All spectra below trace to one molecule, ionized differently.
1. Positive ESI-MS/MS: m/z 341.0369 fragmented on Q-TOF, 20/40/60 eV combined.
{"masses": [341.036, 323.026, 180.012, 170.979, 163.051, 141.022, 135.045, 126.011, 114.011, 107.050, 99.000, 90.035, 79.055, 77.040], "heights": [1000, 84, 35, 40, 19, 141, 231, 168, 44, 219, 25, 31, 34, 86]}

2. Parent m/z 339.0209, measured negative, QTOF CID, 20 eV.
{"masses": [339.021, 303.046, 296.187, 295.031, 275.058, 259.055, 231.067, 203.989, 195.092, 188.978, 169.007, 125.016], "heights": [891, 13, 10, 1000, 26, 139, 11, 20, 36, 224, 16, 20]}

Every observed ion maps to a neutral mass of 340.0296 from 341.0369 as [M+H]+, 340.0282 from 339.0209 as [M-H]-.
FORMULA: C14H13ClN2O4S
FRAGMENTS: from the [M+H]+ precursor, 323.026 C14H12ClN2O3S+, 135.045 C8H7O2+, 126.011 C6H5ClN+, 107.050 C7H7O+, 77.040 C6H5+
SMILES: Cc1cc(C(=O)O)ccc1S(=O)(=O)NCc1cc(Cl)ccn1
NAME: 4-{[(4-chloropyridin-2-yl)methyl]sulfamoyl}-3-methylbenzoic acid
